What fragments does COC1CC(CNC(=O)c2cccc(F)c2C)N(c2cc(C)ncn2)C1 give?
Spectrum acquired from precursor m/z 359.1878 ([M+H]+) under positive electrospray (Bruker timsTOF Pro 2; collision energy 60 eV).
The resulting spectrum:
83.030 13
93.045 6
107.061 3 C6H7N2+
109.046 100 C7H6F+
122.072 3 C6H8N3+
134.072 28 C7H8N3+
137.041 50 C8H6FO+
146.072 2
159.080 2 C11H11O+
174.104 11
Ion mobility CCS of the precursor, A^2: 186.4
